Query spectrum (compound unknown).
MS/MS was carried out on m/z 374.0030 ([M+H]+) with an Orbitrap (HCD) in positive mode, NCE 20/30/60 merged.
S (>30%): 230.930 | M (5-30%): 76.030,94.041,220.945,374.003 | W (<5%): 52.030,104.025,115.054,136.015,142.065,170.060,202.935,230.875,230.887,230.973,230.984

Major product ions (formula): 230.930 C7H4IO+, 170.060 C11H8NO+, 104.025 C7H4O+, 76.030 C6H4+. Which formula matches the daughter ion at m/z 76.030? C6H4+. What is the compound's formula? C17H12INO. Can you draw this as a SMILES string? c1(C(=O)c2ccc(I)cc2)c[nH]cc1-c1ccccc1.
